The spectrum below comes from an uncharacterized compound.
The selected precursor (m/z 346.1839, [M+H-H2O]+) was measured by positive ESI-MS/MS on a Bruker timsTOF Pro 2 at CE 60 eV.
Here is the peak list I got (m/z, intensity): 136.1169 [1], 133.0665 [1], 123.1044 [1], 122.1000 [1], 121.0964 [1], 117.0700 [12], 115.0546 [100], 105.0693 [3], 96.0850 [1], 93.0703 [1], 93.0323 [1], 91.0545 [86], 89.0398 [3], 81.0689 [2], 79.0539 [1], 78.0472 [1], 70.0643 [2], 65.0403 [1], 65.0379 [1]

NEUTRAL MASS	363.1868
PRECURSOR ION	C20H28NO2S+
DIAGNOSTIC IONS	91.0545 = benzyl/tropylium
FORMULA	C20H29NO3S
SMILES	CC1CCC(O)C(C2CCCN2S(=O)(=O)c2ccc(C3CC3)cc2)C1
NAME	2-[1-(4-cyclopropylbenzenesulfonyl)pyrrolidin-2-yl]-4-methylcyclohexan-1-ol
